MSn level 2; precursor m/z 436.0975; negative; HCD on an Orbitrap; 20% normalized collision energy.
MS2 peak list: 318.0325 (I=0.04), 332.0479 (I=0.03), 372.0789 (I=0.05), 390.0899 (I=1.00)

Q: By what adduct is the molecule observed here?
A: [M+HCOO]-
Q: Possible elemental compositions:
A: C10H22FN5O6S2 (-0.7 ppm), C20H19ClFNO4 (+1.6 ppm), C13H21F4N3O2S2 (-4.7 ppm); 76 CHNOPSFCl formulas within 5 ppm
Q: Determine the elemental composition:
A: C20H19ClFNO4
Q: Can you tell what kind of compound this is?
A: 1-benzopyrans
Q: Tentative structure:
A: CC(=O)c1ccc2c(c1)C(NC(=O)c1ccc(F)c(Cl)c1)C(O)C(C)(C)O2
Q: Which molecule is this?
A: Tonabersat
